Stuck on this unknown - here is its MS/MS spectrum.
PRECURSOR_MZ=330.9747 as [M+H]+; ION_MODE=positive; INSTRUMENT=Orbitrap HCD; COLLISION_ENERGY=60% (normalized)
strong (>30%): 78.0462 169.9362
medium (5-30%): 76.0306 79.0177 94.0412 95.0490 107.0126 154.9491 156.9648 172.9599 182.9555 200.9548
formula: C11H11BrN2O3S
groups: methoxy; benzene ring; pyrazole; aryl bromide
smiles: c1(Br)ccc(S(=O)(=O)n2ccc(C)n2)cc1OC
